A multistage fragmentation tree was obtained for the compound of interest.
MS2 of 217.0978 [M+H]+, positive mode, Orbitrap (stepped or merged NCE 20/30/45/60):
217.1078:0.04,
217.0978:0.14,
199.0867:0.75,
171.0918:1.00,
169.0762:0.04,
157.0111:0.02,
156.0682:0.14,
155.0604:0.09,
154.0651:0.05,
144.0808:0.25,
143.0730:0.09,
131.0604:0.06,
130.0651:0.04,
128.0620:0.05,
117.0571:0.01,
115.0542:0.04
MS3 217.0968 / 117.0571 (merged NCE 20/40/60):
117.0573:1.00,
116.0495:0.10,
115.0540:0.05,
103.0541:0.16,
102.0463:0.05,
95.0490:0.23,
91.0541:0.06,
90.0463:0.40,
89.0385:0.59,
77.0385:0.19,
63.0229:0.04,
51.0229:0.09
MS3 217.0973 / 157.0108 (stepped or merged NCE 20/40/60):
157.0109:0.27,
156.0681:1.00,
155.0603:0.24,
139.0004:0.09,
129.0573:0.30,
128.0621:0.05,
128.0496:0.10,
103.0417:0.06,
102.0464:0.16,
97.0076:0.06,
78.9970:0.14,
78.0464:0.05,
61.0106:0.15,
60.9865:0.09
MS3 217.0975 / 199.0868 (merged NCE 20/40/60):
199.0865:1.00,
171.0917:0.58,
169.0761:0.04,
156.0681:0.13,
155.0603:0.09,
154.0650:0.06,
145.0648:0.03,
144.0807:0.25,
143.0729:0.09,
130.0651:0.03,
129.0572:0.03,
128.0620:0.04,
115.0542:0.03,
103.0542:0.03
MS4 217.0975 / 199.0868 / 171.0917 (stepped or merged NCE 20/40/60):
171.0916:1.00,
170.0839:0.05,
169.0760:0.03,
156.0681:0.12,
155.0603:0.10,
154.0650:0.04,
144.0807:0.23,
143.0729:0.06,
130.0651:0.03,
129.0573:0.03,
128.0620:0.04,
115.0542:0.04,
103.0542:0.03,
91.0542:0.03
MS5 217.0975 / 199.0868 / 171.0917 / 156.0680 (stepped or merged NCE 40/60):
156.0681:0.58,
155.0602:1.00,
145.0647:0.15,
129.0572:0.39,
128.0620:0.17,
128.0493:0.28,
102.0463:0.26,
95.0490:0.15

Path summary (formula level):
C12H13N2O2+, minus H2O gives C12H11N2O+, minus CO gives C11H11N2+, minus CH3 gives C10H8N2+
{"formula": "C12H12N2O2", "smiles": "c1ccc2c(C3CC3C(=O)O)nn(C)c2c1"}
